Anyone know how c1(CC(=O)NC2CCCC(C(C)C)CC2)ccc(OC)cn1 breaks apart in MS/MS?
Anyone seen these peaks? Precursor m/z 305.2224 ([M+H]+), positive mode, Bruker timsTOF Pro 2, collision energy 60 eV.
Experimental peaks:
80.0499 24 C5H6N+
81.0576 12 C5H7N+
92.0499 100 C6H6N+
109.0527 20 C6H7NO+
118.0291 15 C7H4NO+
123.0682 12 C7H9NO+
124.0760 30 C7H10NO+
150.0552 24 C8H8NO2+
Ion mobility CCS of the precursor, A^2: 188.3
